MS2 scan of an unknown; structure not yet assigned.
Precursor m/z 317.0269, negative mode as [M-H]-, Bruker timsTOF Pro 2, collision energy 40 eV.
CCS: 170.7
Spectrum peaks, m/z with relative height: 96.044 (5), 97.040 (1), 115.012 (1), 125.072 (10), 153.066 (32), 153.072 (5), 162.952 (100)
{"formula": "C13H13Cl2FN2O2", "smiles": "O=C1CCCC(CNC(=O)c2cc(Cl)c(F)cc2Cl)N1"}
